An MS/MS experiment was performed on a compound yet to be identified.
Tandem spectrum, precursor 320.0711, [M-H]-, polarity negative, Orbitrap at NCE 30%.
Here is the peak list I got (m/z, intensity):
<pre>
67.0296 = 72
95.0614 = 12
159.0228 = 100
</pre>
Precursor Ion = C14H14N3O4S-
Fragments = 159.0228 C5H7N2O2S-; 95.0614 C5H7N2-; 67.0296 C3H3N2-
Formula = C14H15N3O4S
Smiles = CCn1nccc1S(=O)(=O)N1c2ccccc2CC1C(=O)O
